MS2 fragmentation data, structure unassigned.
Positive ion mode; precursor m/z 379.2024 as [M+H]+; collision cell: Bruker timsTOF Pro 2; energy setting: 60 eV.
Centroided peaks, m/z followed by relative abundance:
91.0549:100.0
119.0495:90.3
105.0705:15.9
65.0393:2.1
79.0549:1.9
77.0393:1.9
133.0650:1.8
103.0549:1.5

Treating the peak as [M+H]+ leaves a neutral of 379.2024 - 1.0073 = 378.1951 Da.
Formula: C23H26N2O3, +2.1 ppm, RDBE 12 (one of 62 candidates at 10 ppm).
Identify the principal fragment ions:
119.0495 C8H7O+, loss of C15H20N2O2
105.0705 C8H9+, loss of C15H18N2O3
91.0549 C7H7+, loss of C16H20N2O3; benzyl/tropylium
Possible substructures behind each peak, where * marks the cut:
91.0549 *c1ccc(C)cc1
Final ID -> C1(C(=O)NCc2ccc3c(c2)COC3)CCCN(C(=O)c2ccc(C)cc2)C1 | C23H26N2O3
